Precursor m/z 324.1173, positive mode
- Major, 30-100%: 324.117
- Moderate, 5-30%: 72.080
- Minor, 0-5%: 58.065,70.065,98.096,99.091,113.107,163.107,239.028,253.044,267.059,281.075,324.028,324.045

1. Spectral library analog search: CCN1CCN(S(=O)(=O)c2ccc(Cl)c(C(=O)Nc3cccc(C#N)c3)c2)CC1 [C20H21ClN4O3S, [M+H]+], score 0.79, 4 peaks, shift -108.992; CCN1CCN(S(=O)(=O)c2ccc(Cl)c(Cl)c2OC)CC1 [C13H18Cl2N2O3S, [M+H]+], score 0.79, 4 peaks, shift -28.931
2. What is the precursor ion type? [M+H]+
3. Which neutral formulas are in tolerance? C15H18FN3O2S (-1.1 ppm), C7H20ClF2N7OS (-2.0 ppm), C17H19ClFNO2 (+3.7 ppm), C16H19FNO3P (+4.2 ppm); 29 CHNOPSFCl formulas within 5 ppm
4. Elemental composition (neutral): C15H18FN3O2S
5. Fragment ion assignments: 72.080 C4H10N+
6. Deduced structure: CC1CNCCCN1S(=O)(=O)c1cccc2cncc(F)c12
7. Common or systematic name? Ripasudil
8. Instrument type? Orbitrap ID-X
9. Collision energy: 20% (normalized)
